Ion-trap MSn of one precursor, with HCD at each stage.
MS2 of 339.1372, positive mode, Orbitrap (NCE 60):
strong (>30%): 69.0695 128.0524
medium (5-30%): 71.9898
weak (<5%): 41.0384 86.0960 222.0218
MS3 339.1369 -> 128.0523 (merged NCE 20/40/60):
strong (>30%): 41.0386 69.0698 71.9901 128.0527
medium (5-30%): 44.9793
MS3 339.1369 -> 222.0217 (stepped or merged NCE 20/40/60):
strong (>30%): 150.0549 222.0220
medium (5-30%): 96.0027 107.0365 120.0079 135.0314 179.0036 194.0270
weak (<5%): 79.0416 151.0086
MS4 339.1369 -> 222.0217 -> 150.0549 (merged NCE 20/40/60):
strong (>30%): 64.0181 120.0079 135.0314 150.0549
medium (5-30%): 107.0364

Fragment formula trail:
C16H23N2O4S+ -(C10H13NO4)-> C6H10NS+
C16H23N2O4S+ -(C6H15NO)-> C10H8NO3S+ -(C2OS)-> C8H8NO2+
Question: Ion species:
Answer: [M+H]+
Question: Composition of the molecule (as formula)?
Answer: C16H22N2O4S
Question: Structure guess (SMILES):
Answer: COC(=O)c1cc(OC)c(OC)cc1NC(=S)N1CCCCC1
